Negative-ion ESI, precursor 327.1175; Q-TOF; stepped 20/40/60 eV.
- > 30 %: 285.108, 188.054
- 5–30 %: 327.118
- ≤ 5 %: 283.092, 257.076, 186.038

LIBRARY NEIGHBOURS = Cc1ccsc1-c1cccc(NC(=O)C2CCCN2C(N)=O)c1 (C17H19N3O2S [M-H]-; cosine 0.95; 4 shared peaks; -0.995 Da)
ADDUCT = [M-H]-
NEUTRAL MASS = 328.1245
FORMULA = C18H20N2O2S
FRAGMENTS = 285.108 C16H17N2OS-; 188.054 C11H10NS-; 186.038 C11H8NS-
NEUTRAL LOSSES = C2H2O (ketene) to 285.108
GROUPS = amide, benzene ring, pyrrolidine, thiophene
SMILES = CC(=O)N1CCCC1C(=O)Nc1cccc(-c2sccc2C)c1
